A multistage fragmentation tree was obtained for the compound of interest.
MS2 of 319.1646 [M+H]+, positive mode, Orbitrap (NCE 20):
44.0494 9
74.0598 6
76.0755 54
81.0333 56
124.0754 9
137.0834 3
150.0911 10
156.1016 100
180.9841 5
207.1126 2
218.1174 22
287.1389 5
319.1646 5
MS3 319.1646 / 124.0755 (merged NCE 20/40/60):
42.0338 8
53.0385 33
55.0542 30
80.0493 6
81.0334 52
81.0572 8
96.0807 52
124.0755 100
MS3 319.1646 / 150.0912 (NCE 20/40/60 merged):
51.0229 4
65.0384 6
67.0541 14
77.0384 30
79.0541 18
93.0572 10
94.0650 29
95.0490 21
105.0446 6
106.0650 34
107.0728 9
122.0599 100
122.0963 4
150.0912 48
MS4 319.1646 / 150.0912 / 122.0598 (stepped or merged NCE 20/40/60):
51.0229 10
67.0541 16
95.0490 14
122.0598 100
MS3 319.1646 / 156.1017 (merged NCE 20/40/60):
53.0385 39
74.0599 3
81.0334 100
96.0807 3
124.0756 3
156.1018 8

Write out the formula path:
C17H23N2O4+, minus C10H13NO3 gives C7H10NO+
C17H23N2O4+, minus C9H9NO2 gives C8H14NO2+
Which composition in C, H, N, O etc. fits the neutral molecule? C17H22N2O4
In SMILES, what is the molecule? CCOc1ccc(NC(=O)N(CCOC)Cc2ccoc2)cc1
